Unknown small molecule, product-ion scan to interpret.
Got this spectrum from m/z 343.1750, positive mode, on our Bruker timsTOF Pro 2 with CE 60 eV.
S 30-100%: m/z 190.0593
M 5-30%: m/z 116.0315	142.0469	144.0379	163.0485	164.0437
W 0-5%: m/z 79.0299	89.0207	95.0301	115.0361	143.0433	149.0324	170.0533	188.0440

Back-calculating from [M+H]+, 343.1750 - 1.0073 yields a neutral mass of 342.1677 Da.
Taking C16H21F3N4O from the 47 candidates at 10 ppm (+2.9 ppm error, RDBE 7).
Assign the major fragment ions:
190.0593 C7H7F3N3+, loss of C9H15NO
164.0437 C5H5F3N3+, loss of C11H17NO
Portions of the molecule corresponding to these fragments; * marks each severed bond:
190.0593 *CCN(*)c1ccc(C(F)(F)F)nn1
164.0437 *N(*)c1ccc(C(F)(F)F)nn1
The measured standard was 3-(cyclohexylmethyl)-4-[6-(trifluoromethyl)pyridazin-3-yl]piperazin-2-one (C16H21F3N4O), SMILES O=C1NCCN(c2ccc(C(F)(F)F)nn2)C1CC1CCCCC1.
